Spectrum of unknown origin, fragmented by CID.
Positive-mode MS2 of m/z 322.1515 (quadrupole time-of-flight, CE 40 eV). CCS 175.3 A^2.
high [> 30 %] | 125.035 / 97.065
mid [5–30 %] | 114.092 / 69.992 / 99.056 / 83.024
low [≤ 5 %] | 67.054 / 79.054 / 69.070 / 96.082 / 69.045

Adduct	[M+H]+
Formula	C14H19N5O4
Smiles	Cc1noc(C(NC(=O)Nc2cc(C)on2)C2CCOCC2)n1
